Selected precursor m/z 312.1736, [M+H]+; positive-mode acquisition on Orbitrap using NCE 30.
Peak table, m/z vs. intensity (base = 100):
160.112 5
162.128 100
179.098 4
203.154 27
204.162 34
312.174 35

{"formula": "C15H25N3O2S", "smiles": "Cc1cc(C)c(N2CCN(S(=O)(=O)N(C)C)CC2)c(C)c1"}
